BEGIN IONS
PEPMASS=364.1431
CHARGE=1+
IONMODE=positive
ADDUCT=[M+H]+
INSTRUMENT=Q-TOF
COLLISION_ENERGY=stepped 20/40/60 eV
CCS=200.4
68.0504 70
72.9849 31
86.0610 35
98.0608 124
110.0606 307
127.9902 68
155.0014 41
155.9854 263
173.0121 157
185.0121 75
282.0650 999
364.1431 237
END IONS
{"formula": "C18H22ClN3O3", "groups": "amide, pyridine, aryl chloride", "smiles": "C1CCCCC1Oc1ncc(C(=O)NCc2c(C)noc2C)cc1Cl"}
